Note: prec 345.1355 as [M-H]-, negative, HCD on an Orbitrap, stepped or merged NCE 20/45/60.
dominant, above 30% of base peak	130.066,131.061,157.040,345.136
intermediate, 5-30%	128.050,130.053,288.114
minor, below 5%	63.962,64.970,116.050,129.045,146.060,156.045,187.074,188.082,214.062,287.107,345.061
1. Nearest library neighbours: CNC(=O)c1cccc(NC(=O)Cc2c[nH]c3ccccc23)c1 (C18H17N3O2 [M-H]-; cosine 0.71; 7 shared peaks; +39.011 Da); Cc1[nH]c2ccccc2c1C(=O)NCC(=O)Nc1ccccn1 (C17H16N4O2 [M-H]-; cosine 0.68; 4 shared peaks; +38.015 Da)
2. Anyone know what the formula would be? C20H18N4O2
3. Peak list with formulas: 288.114 C18H14N3O-; 188.082 C10H10N3O-; 157.040 C9H5N2O-; 131.061 C8H7N2-; 130.066 C9H8N-; 130.053 C8H6N2-; 128.050 C9H6N-
4. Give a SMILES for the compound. CNC(=O)c1cc2cc(NC(=O)Cc3c[nH]c4ccccc34)ccc2[nH]1
